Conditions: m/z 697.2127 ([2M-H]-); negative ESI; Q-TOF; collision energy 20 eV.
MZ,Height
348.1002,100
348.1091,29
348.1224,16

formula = C16H19N3O4S
precursor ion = C32H37N6O8S2-
